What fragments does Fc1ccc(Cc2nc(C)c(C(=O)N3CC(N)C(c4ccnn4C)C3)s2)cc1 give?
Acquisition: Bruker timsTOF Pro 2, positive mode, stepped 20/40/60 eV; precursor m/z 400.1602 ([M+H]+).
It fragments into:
<peaks>
70.996 = 27
95.061 = 31
109.045 = 139 [C7H6F+]
109.077 = 215 [C6H9N2+]
112.022 = 88 [C5H6NS+]
136.088 = 26
140.017 = 34 [C6H6NOS+]
150.103 = 21
153.018 = 41
206.044 = 65 [C11H9FNS+]
208.060 = 22 [C11H11FNS+]
234.039 = 328 [C12H9FNOS+]
292.092 = 67 [C14H15FN3OS+]
400.161 = 1000 [C20H23FN5OS+]
</peaks>
CCS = 198.8
